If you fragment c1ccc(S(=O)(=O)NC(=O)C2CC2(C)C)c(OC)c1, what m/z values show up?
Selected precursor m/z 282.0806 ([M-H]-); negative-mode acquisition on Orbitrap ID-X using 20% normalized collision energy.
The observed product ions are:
peak	Mass	Int.	label
1	123.0447	2.0
2	186.0225	15.0	C7H8NO3S-
3	282.0802	100.0	C13H16NO4S-
